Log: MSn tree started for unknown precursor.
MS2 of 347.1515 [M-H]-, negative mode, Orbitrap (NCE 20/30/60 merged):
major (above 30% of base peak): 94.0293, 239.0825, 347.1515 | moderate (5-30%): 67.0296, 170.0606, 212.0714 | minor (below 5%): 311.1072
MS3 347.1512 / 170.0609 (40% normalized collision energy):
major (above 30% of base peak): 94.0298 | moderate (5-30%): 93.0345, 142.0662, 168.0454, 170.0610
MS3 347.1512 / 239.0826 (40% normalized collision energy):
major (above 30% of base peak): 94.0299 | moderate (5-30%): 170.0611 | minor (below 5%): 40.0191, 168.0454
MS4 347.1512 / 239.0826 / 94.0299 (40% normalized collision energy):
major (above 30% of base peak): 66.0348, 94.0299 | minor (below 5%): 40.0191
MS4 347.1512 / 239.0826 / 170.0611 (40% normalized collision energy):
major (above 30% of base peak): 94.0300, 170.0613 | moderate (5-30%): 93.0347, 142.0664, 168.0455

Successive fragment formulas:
C20H19N4O2-, minus C9H11N3O gives C11H8NO-
C20H19N4O2-, minus C6H8N2 gives C14H11N2O2-, minus C9H7NO gives C5H4NO-
C20H19N4O2-, minus C6H8N2 gives C14H11N2O2-, minus C3H3NO gives C11H8NO-
{"formula": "C20H20N4O2", "smiles": "N(C(=O)c1ccc(Oc2cccnc2)cc1)C1CC(Cn2cccn2)C1"}
